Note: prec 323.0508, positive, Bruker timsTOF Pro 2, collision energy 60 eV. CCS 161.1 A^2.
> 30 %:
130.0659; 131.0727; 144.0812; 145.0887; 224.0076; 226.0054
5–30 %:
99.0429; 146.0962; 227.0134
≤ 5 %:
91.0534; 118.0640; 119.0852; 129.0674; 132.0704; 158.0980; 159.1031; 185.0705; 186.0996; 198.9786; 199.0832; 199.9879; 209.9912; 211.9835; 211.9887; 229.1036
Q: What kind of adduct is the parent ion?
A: [M+H]+
Q: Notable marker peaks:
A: 91.0534 = benzyl/tropylium
Q: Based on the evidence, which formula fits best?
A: C13H15BrN4O
Q: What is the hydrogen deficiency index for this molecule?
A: 8
Q: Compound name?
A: 5-[(7-bromo-6-methyl-1,2,3,4-tetrahydroquinolin-1-yl)methyl]-2,3-dihydro-1H-1,2,4-triazol-3-one
Q: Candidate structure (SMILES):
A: Cc1cc2c(cc1Br)N(Cc1nc(=O)[nH][nH]1)CCC2
